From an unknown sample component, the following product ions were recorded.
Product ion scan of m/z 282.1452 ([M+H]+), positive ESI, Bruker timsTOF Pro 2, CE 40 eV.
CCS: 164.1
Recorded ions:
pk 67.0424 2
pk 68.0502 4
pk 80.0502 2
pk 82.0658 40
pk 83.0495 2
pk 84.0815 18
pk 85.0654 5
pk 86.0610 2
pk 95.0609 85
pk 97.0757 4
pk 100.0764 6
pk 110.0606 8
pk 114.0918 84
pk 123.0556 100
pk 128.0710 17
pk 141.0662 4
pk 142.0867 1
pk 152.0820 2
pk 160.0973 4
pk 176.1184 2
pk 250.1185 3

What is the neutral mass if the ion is [M+H]+? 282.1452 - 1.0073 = 281.1379 Da.
Considering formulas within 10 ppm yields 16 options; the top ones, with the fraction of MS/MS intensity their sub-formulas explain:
C13H19N3O4 +1.3 ppm, 100%
C11H21F2N3OS +2.1 ppm, 67%
C11H16FN7O -7.5 ppm, 93%
C13H20ClN5 -10.0 ppm, 65%
Result: C13H19N3O4 explains the most MS/MS signal at +1.3 ppm, RDBE 6.
Assign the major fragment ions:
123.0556 C6H7N2O+, loss of C7H13NO3
114.0918 C6H12NO+, loss of C7H8N2O3
95.0609 C5H7N2+, loss of C8H13NO4
84.0815 C5H10N+, loss of C8H10N2O4
82.0658 C5H8N+, loss of C8H12N2O4
Fragment-to-structure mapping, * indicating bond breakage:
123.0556 *C(=O)Cc1ccnn1C
114.0918 *N1CCCC1(*)COC
95.0609 *Cc1ccnn1C
Annotation: COCC1(C(=O)O)CCCN1C(=O)Cc1ccnn1C, C13H19N3O4
